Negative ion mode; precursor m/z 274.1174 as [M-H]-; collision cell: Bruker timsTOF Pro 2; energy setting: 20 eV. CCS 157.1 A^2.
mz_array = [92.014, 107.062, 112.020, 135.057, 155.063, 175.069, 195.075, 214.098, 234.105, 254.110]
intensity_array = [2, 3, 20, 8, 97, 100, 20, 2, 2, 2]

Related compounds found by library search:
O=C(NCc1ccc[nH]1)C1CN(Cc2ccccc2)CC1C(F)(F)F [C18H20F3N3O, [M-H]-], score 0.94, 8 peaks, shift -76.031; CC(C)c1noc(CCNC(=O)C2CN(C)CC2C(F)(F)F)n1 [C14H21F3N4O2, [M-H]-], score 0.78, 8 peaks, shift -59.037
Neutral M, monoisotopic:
275.1245
Neutral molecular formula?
C12H16F3N3O
Which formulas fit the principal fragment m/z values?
195.075 C7H10F3N2O-; 175.069 C7H9F2N2O-; 155.063 C7H8FN2O-
Substructures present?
amide; tertiary amine; pyrrolidine; trifluoromethyl
What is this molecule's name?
(3S,4S)-1-methyl-N-[(1H-pyrrol-2-yl)methyl]-4-(trifluoromethyl)pyrrolidine-3-carboxamide
Putative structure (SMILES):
CN1CC(C(=O)NCc2ccc[nH]2)C(C(F)(F)F)C1
